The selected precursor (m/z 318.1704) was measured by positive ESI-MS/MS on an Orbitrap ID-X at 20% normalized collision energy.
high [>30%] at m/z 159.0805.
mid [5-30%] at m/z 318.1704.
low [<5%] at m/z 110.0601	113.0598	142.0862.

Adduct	[M+H]+
Formula	C18H23NO4
Smiles	COCC1(C(=O)O)CCN(C(=O)c2ccc3c(c2)CCCC3)C1
